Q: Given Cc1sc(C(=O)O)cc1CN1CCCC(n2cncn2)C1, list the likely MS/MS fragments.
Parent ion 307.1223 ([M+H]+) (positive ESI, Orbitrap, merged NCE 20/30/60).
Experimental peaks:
(44.9792,44), (56.0493,40) C3H6N+, (65.0383,33) C5H5+, (67.0539,112) C5H7+, (78.0461,35) C6H6+, (84.0806,642) C5H10N+, (85.0104,24) C4H5S+, (95.0488,106), (109.0104,63) C6H5S+, (111.0260,93) C6H7S+, (127.0210,206) C6H7OS+, (137.0054,88) C7H5OS+, (155.0160,1000) C7H7O2S+, (224.0490,22), (238.0896,417) C12H16NO2S+, (307.1223,87) C14H19N4O2S+
